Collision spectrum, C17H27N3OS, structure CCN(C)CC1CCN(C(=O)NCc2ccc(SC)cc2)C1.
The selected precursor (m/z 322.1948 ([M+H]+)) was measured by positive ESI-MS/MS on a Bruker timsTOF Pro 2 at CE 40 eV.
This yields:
mass = 72.081; RelativeIntensity = 6
mass = 122.019; RelativeIntensity = 9
mass = 137.042; RelativeIntensity = 100
mass = 169.134; RelativeIntensity = 3
Collision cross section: 172.6
